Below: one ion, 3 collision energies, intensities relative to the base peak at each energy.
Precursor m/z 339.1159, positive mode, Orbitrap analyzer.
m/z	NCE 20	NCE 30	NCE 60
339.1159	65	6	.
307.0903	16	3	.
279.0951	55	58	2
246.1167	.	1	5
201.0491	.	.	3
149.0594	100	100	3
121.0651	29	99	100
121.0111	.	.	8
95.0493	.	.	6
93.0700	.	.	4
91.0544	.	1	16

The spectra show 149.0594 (C9H9O2+) as the strongest signal at low energy, with 121.0651 (C8H9O+) taking its place at high energy.
- What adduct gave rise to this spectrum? [M+H]+
- Key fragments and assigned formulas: 307.0903 C18H15N2OS+; 279.0951 C17H15N2S+; 149.0594 C9H9O2+; 121.0651 C8H9O+; 91.0544 C7H7+
- Chemical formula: C19H18N2O2S
- Best-matching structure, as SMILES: COC(=O)C(Sc1nc2c(cc1C#N)CCCC2)c1ccccc1
